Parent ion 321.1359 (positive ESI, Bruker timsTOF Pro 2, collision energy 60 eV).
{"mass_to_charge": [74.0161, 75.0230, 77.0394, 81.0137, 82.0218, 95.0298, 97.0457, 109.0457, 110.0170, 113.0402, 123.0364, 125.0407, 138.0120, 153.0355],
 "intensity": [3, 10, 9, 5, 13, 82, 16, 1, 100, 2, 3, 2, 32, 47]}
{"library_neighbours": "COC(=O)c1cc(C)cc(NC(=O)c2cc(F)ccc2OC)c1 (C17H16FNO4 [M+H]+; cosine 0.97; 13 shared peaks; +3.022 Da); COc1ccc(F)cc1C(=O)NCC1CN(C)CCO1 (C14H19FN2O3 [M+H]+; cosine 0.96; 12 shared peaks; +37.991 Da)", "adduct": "[M+H]+", "candidate_formulas": "C15H17FN4O3 (+0.5 ppm), C11H21F4N2O2P (+3.0 ppm), C9H22ClFN4O5 (+7.3 ppm); 50 CHNOPSFCl formulas within 10 ppm", "formula": "C15H17FN4O3", "precursor_ion": "C15H18FN4O3+", "fragments": "153.0355 C8H6FO2+, 97.0457 C6H6F+, 95.0298 C6H4F+", "rdbe": "9", "smiles": "COc1ccc(F)cc1C(=O)N1CCC(O)(Cn2ccnn2)C1"}
